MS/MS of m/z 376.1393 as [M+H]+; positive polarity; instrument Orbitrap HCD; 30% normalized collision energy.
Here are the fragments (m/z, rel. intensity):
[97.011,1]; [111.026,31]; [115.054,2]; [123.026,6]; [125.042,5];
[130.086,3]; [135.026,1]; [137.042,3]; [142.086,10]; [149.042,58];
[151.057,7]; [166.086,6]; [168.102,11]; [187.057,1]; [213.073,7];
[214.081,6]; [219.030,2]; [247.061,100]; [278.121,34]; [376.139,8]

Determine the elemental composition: C20H25NO2S2
Key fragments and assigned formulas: 278.121 C15H20NO2S+, 247.061 C14H15S2+, 151.057 C9H11S+, 149.042 C9H9S+, 142.086 C7H12NO2+
Anyone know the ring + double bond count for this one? 9
Tentative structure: Cc1ccsc1C(=CCCN1CCCC(C(=O)O)C1)c1sccc1C
Any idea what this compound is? tiagabine
